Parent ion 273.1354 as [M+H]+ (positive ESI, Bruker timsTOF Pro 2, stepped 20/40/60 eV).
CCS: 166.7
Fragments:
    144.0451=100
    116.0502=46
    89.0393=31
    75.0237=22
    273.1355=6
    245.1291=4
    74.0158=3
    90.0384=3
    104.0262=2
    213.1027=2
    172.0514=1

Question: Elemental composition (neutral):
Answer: C14H16N4O2
Question: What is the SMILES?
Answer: COC1CCN(C(=O)c2cccc(-n3ccnn3)c2)C1
